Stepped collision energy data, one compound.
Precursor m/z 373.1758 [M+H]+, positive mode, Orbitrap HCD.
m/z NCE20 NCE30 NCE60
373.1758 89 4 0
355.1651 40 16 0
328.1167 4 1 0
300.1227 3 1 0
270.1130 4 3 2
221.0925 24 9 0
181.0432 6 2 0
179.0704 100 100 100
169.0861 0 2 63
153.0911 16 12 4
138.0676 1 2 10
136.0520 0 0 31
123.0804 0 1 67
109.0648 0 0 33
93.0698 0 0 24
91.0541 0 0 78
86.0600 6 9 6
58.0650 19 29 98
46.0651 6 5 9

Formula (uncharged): C20H24N2O5. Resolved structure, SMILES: c1(C(=O)Nc2cccc(OCC(=O)N(C)C)c2)cc(OC)c(C)c(OC)c1.
